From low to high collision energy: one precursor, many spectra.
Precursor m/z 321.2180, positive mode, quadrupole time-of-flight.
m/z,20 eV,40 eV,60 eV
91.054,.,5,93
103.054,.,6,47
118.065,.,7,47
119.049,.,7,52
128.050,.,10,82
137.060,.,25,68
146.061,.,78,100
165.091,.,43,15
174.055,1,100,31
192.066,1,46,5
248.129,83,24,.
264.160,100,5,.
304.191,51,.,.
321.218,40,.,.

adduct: [M+H]+
formula: C18H28N2O3
smiles: CCOc1cc2c(cc1OCC)CN(C(=O)CC(C)(C)N)CC2
